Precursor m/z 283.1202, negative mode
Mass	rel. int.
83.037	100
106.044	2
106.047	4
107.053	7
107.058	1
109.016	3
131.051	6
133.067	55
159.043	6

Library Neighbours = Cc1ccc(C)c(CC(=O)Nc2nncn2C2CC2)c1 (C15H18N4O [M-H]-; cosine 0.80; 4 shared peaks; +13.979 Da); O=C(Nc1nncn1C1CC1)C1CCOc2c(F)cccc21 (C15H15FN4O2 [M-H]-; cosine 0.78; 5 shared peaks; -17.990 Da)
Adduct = [M-H]-
Formula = C15H16N4O2
Fragments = 133.067 C9H9O-, 131.051 C9H7O-, 83.037 C2H3N4-
Smiles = O=C(Nc1nncn1C1CC1)C1CCOc2ccccc21
Name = N-(4-cyclopropyl-4H-1,2,4-triazol-3-yl)-3,4-dihydro-2H-1-benzopyran-4-carboxamide
Instrument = Bruker timsTOF Pro 2
Collision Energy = 60 eV
Ccs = 165.8
